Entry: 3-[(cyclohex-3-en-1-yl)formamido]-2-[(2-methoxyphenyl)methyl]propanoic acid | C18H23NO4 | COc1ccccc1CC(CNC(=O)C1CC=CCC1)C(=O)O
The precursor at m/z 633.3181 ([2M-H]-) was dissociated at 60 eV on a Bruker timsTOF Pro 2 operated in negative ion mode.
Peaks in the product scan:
m/z (Th)	intensity	assignment
124.077	31	C7H10NO-
179.072	7	C10H11O3-
208.098	16	C11H14NO3-
316.155	100	C18H22NO4-
CCS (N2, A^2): 249.7
